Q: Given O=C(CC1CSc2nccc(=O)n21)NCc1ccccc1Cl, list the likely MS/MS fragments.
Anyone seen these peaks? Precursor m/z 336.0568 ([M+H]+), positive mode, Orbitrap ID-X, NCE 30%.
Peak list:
108.044 -> I=2; 125.015 -> I=27; 167.027 -> I=20; 195.022 -> I=100; 208.053 -> I=89; 336.057 -> I=6
